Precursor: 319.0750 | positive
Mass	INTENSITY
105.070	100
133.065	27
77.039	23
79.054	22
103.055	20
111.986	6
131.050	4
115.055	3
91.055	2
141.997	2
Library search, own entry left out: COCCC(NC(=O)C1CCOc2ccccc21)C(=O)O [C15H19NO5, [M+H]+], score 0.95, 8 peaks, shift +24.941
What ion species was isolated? [M+H]+
Which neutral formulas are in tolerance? C15H14N2O4S (+0.9 ppm), C14H17F2O2PS (+7.0 ppm), C12H24Cl2OS2 (+9.9 ppm); 79 CHNOPSFCl formulas within 10 ppm
Which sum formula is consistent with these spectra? C15H14N2O4S
What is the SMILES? C1COc2ccccc2C1C(=O)NCc1nc(C(=O)O)cs1
Structure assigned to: 2-{[(3,4-dihydro-2H-1-benzopyran-4-yl)formamido]methyl}-1,3-thiazole-4-carboxylic acid
Instrument: Bruker timsTOF Pro 2
Which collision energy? 60 eV
Collision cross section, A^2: 171.9
